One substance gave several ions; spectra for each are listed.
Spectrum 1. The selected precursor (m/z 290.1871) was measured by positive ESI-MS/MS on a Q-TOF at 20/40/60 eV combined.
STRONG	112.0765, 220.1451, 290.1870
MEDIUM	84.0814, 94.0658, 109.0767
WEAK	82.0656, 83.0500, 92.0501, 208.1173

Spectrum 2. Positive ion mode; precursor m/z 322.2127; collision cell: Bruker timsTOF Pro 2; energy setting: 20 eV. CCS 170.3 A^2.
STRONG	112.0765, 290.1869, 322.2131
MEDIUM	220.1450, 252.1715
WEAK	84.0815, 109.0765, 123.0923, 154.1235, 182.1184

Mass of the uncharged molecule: 321.2060 from 290.1871 as [M+H-CH3OH]+; 321.2054 from 322.2127 as [M+H]+.
formula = C17H27N3O3
fragments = from the [M+H]+ precursor, 290.1869 C16H24N3O2+, 252.1715 C13H22N3O2+, 220.1450 C12H18N3O+, 112.0765 C6H10NO+, 109.0765 C6H9N2+
smiles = CCCC(=O)N1CCC(c2nc(C(C)(OC)C3CC3)no2)CC1
